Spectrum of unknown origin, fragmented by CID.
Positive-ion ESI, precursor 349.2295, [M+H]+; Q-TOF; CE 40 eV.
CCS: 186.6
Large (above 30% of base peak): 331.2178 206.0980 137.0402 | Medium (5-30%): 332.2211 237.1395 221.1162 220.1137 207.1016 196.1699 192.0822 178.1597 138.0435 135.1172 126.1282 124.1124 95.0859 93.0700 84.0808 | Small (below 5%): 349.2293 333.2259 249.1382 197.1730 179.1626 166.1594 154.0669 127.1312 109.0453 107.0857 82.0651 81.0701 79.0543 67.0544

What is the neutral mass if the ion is [M+H]+? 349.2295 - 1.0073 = 348.2222 Da.
Note: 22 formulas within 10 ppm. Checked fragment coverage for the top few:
C20H29FN2O2 +2.6 ppm, 87%
C15H30ClFN6 +5.1 ppm, 73%
C15H32N4O3S +7.8 ppm, 65%
Alternative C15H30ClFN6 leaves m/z 331.2178 unexplained; C20H29FN2O2 annotates it as C20H28FN2O+.
Selected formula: C20H29FN2O2 (error +2.6 ppm, RDBE 7).
The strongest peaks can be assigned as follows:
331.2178 C20H28FN2O+, loss of water (H2O)
220.1137 C13H15FNO+, loss of C7H15NO
206.0980 C12H13FNO+, loss of C8H17NO
137.0402 C8H6FO+, loss of C12H24N2O
95.0859 C7H11+, loss of C13H19FN2O2
Record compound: 2-fluoro-N-{1-[(1-hydroxycyclohexyl)methyl]piperidin-4-yl}-3-methylbenzamide [C20H29FN2O2] Cc1cccc(C(=O)NC2CCN(CC3(O)CCCCC3)CC2)c1F
